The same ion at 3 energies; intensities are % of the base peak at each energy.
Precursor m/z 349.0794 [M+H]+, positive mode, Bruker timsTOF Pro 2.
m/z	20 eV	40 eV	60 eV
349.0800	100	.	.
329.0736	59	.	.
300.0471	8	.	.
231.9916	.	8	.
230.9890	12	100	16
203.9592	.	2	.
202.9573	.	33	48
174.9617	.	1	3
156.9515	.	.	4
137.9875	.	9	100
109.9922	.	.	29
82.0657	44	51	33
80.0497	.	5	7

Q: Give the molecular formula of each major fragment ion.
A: 329.0736 C14H18ClN2O3S+, 230.9890 C9H8ClO3S+, 202.9573 C7H4ClO3S+, 82.0657 C5H8N+
Q: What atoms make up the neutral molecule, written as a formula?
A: C14H18ClFN2O3S
Q: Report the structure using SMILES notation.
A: C(=O)(NC1CCNCC1F)c1cc(S(=O)(=O)CC)ccc1Cl
